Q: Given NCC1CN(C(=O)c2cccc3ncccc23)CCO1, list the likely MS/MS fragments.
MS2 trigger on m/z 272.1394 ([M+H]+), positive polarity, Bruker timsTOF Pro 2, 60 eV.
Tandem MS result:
[75.023, 6]  [77.039, 30]  [101.039, 29]  [102.034, 6]  [102.047, 10]  [103.054, 28]  [128.050, 100]  [129.057, 73]  [130.065, 68]  [143.073, 4]  [158.060, 25].
